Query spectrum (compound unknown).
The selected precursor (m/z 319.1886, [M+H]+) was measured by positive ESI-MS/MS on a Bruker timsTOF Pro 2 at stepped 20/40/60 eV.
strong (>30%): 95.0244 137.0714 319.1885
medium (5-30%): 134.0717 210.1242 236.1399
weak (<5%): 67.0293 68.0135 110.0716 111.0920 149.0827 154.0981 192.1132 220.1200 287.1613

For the [M+H]+ case the neutral comes to 319.1886 - 1.0073 = 318.1813 Da.
Tolerance 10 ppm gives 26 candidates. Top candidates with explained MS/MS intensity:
C12H23FN6O3 -0.8 ppm, 96%
C13H27N4O3P -2.4 ppm, 93%
C15H22N6O2 +2.8 ppm, 100%
C10H23ClN10 +5.5 ppm, 96%
C12H26N6O2S -7.8 ppm, 92%
For C15H22N6O2, m/z 287.1613 corresponds to C14H19N6O+; C10H23ClN10 offers no such fragment.
Looks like C15H22N6O2 is the answer: fragments fit, +2.8 ppm, RDBE 8.
Product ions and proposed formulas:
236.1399 C12H18N3O2+, loss of C3H5N3
210.1242 C10H16N3O2+, loss of C5H7N3
137.0714 C7H9N2O+, loss of C8H14N4O
134.0717 C7H8N3+, loss of C8H15N3O2
95.0244 C4H3N2O+, loss of C11H20N4O
Cleavage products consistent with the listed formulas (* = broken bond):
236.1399 *C1CC(OC)CN1C(=O)c1cn(C(C)C)cn1
210.1242 *C(CN(*)C(=O)c1cn(C(C)C)cn1)OC
137.0714 *C(=O)c1cn(C(C)C)cn1
95.0244 *C(=O)c1cn(*)cn1
Pretty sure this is 5-[(2S,4R)-4-methoxy-1-[1-(propan-2-yl)-1H-imidazole-4-carbonyl]pyrrolidin-2-yl]-3-methyl-1H-1,2,4-triazole, C15H22N6O2, SMILES COC1CC(c2nc(C)n[nH]2)N(C(=O)c2cn(C(C)C)cn2)C1.
